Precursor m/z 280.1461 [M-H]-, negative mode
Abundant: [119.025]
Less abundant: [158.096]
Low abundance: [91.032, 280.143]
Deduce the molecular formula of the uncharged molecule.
C17H19N3O
Calculated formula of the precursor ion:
C17H18N3O-
DBE:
10
Molecular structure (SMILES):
O=C(Nc1cccnc1)N1CCC(Cc2ccccc2)C1
Which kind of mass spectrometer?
Bruker timsTOF Pro 2
Collision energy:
40 eV
Collision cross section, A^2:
173.7
